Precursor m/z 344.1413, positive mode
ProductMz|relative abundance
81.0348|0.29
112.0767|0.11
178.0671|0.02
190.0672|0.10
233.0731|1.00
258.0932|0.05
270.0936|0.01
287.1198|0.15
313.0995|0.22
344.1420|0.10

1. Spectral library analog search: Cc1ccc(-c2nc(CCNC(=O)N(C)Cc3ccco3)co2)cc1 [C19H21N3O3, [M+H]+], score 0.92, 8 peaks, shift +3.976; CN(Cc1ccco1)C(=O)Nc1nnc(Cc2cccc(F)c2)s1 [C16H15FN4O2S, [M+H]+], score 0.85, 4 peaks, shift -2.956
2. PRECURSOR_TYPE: [M+H]+
3. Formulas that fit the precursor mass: C18H18FN3O3 (+2.3 ppm), C13H24F2NO5P (-5.8 ppm), C18H21ClF3N (+7.5 ppm), C12H23ClFN3O5 (+8.7 ppm); 59 CHNOPSFCl formulas within 10 ppm
4. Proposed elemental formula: C18H18FN3O3
5. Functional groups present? urea, benzene ring, furan, aryl fluoride
6. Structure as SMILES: c1oc(-c2ccc(F)cc2)nc1CCNC(=O)N(C)Cc1ccco1
7. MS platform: Bruker timsTOF Pro 2
8. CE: 20 eV
9. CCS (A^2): 177.6
